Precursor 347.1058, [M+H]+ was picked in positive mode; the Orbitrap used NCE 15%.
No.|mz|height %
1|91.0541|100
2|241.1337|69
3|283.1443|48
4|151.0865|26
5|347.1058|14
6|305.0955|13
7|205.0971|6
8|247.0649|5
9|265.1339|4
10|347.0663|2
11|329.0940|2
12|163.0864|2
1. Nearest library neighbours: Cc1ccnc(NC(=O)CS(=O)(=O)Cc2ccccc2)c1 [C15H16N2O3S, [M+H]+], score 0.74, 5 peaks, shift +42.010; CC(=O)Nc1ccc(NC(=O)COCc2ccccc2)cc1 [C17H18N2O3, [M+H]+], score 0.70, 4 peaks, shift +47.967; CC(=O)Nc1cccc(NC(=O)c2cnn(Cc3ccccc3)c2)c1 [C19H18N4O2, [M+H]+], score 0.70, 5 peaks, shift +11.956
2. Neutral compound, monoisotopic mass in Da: 346.0987
3. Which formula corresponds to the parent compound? C17H18N2O4S
4. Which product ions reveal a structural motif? 91.0541 = benzyl/tropylium
5. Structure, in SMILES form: CC(=O)Nc1cccc(NC(=O)CS(=O)(=O)Cc2ccccc2)c1
